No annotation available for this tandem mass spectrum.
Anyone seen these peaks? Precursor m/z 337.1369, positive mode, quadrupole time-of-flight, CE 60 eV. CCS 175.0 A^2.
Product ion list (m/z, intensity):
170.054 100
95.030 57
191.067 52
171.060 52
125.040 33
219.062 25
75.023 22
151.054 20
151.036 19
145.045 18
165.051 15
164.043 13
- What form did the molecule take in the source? [M+H]+
- What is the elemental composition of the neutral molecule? C17H18F2N2O3
- Putative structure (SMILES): CC(CO)NC(=O)NCc1ccc(Oc2ccccc2F)c(F)c1
